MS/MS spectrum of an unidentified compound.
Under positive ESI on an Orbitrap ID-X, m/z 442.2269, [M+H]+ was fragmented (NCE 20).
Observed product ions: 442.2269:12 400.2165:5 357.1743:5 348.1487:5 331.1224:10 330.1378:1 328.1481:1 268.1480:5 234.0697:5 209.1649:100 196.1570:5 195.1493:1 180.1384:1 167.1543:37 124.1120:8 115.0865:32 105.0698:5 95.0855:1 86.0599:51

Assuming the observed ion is [M+H]+, M is 442.2269 - 1.0073 = 441.2196 Da.
Formula: C23H31N5O2S, -0.5 ppm, RDBE 11 (one of 54 candidates at 5 ppm).
Fragment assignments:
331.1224 C16H19N4O2S+, loss of C7H13N
209.1649 C12H21N2O+, loss of C11H11N3OS
167.1543 C10H19N2+, loss of C13H13N3O2S
115.0865 C5H11N2O+, loss of C18H21N3OS
86.0599 C4H8NO+, loss of C19H24N4OS
Substructure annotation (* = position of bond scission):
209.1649 *CN1CCN(C(C)=O)C2(CCCCC2)C1
167.1543 *CN1CCN(*)C2(CCCCC2)C1
86.0599 *CCN(*)C(C)=O
Formula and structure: C23H31N5O2S; CC(=O)N1CCN(Cc2nnc(C(=O)NCc3ccc(C)cc3)s2)CC12CCCCC2
